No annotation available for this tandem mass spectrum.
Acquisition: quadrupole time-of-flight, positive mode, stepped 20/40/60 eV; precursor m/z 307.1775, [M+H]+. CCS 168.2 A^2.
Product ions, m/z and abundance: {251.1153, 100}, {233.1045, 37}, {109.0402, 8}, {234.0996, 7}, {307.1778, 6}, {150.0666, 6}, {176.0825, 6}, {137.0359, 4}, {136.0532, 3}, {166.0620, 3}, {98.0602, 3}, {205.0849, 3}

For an [M+H]+ ion, the uncharged species has mass 307.1775 - 1.0073 = 306.1702 Da.
How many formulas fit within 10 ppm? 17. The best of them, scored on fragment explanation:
C13H27N2O4P -2.0 ppm, 88%
C15H22N4O3 +3.4 ppm, 100%
C10H23ClN8O +6.2 ppm, 88%
C9H23N8O2P +6.7 ppm, 88%
Assigned: C15H22N4O3; ppm error +3.4; rings + double bonds 7.
Assigned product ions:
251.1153 C11H15N4O3+, loss of butene (C4H8)
233.1045 C11H13N4O2+, loss of C4H10O
176.0825 C9H10N3O+, loss of C6H13NO2
150.0666 C7H8N3O+, loss of C8H15NO2
109.0402 C5H5N2O+, loss of C10H18N2O2
Which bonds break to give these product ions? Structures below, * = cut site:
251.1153 *N1CC(CNC(=O)c2cc(OC)ncn2)CC1=O
109.0402 *c1cc(OC)ncn1
Best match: COc1cc(C(=O)NCC2CC(=O)N(C(C)(C)C)C2)ncn1 [C15H22N4O3]
